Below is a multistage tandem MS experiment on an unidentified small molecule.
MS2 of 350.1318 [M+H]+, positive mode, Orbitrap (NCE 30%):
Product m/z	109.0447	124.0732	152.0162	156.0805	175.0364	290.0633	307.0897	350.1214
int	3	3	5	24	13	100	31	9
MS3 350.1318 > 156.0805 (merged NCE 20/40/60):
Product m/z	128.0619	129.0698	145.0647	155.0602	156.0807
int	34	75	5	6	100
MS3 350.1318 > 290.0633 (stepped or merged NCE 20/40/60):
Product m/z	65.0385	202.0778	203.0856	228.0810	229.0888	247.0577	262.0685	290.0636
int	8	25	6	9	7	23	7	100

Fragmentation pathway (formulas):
C20H20N3OS+ -(C9H10N2OS)-> C11H10N+
C20H20N3OS+ -(C2H8N2)-> C18H12NOS+
1. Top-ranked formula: C20H19N3OS
2. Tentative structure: CN1CCc2c(sc3c2C(=O)NC(c2ccc4ccccc4c2)N3)C1
